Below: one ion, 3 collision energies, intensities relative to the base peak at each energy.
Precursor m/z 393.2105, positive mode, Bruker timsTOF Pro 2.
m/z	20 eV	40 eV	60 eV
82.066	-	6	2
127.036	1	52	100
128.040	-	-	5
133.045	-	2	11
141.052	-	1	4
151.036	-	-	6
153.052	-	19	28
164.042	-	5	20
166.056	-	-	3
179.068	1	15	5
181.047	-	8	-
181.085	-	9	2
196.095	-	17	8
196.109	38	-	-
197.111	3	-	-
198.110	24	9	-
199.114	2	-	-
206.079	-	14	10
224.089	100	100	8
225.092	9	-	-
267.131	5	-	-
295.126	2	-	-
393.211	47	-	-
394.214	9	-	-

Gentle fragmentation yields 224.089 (C12H12F2NO+) as the main ion, while stronger fragmentation makes 127.036 (C7H5F2+) the main ion.
{"adduct": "[M+H]+", "fragments": "224.089 C12H12F2NO+; 206.079 C12H10F2N+; 198.110 C11H14F2N+; 196.109 C9H14N3O2+; 179.068 C11H9F2+; 164.042 C10H6F2+; 153.052 C9H7F2+; 127.036 C7H5F2+", "formula": "C20H26F2N4O2", "name": "N-[1-(3-tert-butyl-1,2,4-oxadiazol-5-yl)ethyl]-3-(3,4-difluorophenyl)piperidine-1-carboxamide", "smiles": "CC(NC(=O)N1CCCC(c2ccc(F)c(F)c2)C1)c1nc(C(C)(C)C)no1"}
